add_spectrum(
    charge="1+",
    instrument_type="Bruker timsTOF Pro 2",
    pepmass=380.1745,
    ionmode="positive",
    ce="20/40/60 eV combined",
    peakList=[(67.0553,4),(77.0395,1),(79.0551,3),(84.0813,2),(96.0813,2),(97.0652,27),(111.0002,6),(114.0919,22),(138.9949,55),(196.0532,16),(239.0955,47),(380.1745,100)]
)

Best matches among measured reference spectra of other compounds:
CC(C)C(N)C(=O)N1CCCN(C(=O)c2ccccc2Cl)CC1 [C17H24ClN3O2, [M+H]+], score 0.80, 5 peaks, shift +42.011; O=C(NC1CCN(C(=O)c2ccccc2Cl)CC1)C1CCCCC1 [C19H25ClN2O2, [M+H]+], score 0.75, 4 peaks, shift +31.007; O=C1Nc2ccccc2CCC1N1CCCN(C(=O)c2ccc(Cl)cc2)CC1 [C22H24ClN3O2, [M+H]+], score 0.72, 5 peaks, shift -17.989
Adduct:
[M+H]+
Formula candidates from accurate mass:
C18H18FN9 (+0.8 ppm), C19H26ClN3O3 (+2.5 ppm), C13H28ClF2N3O5 (-3.5 ppm), C15H30ClF3NO2P (+4.6 ppm), C13H24F2N7O2P (-6.6 ppm); 76 CHNOPSFCl formulas within 10 ppm
Composition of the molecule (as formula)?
C19H26ClN3O3
For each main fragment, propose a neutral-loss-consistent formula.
239.0955 C12H16ClN2O+; 196.0532 C10H11ClNO+; 138.9949 C7H4ClO+; 114.0919 C6H12NO+; 97.0652 C6H9O+
What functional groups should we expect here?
amide, primary amine, benzene ring, aryl chloride
Give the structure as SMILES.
NC(C(=O)N1CCCN(C(=O)c2ccc(Cl)cc2)CC1)C1CCOCC1
